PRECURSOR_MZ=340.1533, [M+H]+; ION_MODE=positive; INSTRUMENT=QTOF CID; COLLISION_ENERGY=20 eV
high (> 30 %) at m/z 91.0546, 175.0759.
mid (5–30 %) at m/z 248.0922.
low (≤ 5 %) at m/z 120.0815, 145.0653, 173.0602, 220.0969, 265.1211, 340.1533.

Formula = C20H21NO4
Smiles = c1c(C(=O)N(CC(=O)O)Cc2ccccc2)cccc1C1CCOC1
